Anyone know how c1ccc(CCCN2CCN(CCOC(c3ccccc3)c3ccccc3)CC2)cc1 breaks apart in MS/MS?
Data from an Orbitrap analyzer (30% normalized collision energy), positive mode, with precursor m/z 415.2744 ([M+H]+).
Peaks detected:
m/z:
119.085 167.086 247.181
RelativeIntensity:
15 100 2
label:
[C9H11+] [C13H11+] [C15H23N2O+]
